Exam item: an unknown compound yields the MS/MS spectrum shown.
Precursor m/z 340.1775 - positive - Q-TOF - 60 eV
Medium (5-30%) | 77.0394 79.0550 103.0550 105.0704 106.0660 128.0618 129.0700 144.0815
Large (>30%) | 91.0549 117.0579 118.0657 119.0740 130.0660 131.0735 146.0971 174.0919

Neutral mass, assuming [M+H]+: 340.1775 - 1.0073 = 339.1702 Da.
Of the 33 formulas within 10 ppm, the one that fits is C18H21N5O2 (+2.1 ppm, RDBE 11).
Assigned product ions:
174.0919 C11H12NO+, loss of C7H10N4O
146.0971 C10H12N+, loss of C8H10N4O2
131.0735 C9H9N+, loss of C9H13N4O2
130.0660 C9H8N+, loss of C9H14N4O2
129.0700 C10H9+, loss of C8H13N5O2
119.0740 C8H9N+, loss of C10H13N4O2
118.0657 C8H8N+, loss of C10H14N4O2
117.0579 C8H7N+, loss of C10H15N4O2
91.0549 C7H7+, loss of C11H15N5O2; benzyl/tropylium
Best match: CNc1nc(C)cc(C(=O)NCc2cccc(N3CCCC3=O)c2)n1 [C18H21N5O2]
